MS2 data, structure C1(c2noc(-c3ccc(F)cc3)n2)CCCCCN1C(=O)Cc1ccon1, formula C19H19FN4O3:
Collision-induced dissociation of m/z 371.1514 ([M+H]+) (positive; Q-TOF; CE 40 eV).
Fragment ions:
# ProductMz|RA|Ion
82.030|4|
95.030|3|C6H4F+
98.097|100|C6H12N+
110.024|2|
123.025|18|
124.076|5|
207.114|7|
CCS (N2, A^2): 180.8
